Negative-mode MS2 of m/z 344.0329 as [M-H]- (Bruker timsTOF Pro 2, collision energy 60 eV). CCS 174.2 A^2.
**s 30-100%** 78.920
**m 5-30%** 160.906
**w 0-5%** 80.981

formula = C14H20BrNO2S
precursor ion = C14H19BrNO2S-
fragments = 160.906 C4H2BrS-; 80.981 C4HS-; 78.920 Br-
groups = amide, thiophene, aryl bromide
smiles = CC(C)(CNC(=O)c1cc(Br)cs1)C1CCOCC1
name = 4-bromo-N-[2-methyl-2-(oxan-4-yl)propyl]thiophene-2-carboxamide
